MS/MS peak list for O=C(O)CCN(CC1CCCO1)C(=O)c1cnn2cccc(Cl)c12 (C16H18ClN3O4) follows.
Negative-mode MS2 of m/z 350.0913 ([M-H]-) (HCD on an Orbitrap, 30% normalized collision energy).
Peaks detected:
Major (>30%): [151.0062 [C7H4ClN2-] 278.0694 [C13H13ClN3O2-]]
Moderate (5-30%): [242.0927 [C13H12N3O2-] 172.0972 [C8H14NO3-]]
Minor (<5%): [157.0275]
